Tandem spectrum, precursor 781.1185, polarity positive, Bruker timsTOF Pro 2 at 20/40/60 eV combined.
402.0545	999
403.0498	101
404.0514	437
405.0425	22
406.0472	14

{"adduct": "[2M+Na]+", "formula": "C18H18ClNO4S"}
